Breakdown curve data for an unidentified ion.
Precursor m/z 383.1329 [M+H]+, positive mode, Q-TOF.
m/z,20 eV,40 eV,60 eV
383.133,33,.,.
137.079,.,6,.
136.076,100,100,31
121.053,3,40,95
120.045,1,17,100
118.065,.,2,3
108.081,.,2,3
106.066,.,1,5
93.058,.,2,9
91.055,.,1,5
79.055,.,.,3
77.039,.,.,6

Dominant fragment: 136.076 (C8H10NO+) at low energy, 120.045 (C7H6NO+) at high energy.
Which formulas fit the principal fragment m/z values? 136.076 C8H10NO+, 120.045 C7H6NO+. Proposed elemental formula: C17H17F3N4O3. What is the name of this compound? 1-(2-methoxyphenyl)-5-oxo-N-[1-(2,2,2-trifluoroethyl)-1H-pyrazol-4-yl]pyrrolidine-3-carboxamide. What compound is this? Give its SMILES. COc1ccccc1N1CC(C(=O)Nc2cnn(CC(F)(F)F)c2)CC1=O.
